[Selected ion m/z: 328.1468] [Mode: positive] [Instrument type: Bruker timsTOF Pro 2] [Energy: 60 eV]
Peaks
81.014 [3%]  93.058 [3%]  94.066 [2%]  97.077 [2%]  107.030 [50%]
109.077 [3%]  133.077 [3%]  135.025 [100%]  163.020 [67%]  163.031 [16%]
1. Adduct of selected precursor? [M+H]+
2. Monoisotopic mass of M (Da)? 327.1383
3. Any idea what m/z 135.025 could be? C8H4FO+
4. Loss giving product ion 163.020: C9H15N3
5. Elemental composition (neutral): C18H18FN3O2
6. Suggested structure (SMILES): Cc1nn(C)cc1C1CCCN1C(=O)c1ccc(F)c2occc12
